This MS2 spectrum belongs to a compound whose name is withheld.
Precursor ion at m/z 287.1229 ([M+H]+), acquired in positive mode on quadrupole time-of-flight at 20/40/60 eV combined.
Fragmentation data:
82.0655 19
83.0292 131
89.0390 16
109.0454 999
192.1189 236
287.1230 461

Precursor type [M+H]+; M(neutral) = 287.1229 - 1.0073 = 286.1156 Da.
Formula: C13H19FN2O2S, +1.7 ppm, RDBE 5 (one of 30 candidates at 10 ppm).
Fragment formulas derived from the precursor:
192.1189 C12H15FN+, loss of CH5NO2S
109.0454 C7H6F+, loss of C6H14N2O2S; fluorobenzyl
Give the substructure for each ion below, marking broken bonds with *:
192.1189 *C1CCN(Cc2ccccc2F)CC1
109.0454 *Cc1ccccc1F
Assigned: N-{1-[(2-fluorophenyl)methyl]piperidin-4-yl}methanesulfonamide / C13H19FN2O2S / CS(=O)(=O)NC1CCN(Cc2ccccc2F)CC1
